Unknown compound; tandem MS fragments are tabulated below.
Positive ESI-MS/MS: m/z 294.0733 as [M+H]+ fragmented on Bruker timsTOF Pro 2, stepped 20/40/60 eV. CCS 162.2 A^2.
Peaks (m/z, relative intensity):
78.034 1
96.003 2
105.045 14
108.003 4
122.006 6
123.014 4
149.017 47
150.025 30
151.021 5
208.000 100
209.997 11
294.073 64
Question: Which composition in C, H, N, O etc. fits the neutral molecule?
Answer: C13H15N3OS2
Question: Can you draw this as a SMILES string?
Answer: CC(C)(CO)CSc1nnc2sc3ccccc3n12
Question: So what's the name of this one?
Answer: 2,2-dimethyl-3-{7-thia-2,4,5-triazatricyclo[6.4.0.0,2,6]dodeca-1(12),3,5,8,10-pentaen-3-ylsulfanyl}propan-1-ol
